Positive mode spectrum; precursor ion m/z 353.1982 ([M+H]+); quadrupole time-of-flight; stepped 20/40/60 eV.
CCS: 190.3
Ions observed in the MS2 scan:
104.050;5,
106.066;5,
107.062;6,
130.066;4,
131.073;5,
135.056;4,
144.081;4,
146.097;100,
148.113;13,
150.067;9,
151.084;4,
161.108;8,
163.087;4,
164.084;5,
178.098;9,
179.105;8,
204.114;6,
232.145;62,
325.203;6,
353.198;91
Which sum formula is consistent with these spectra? C20H24N4O2. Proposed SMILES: C1Cc2c(ncn(CC)c2=O)CN1C1CCCN(c2ccccc2)C1=O.
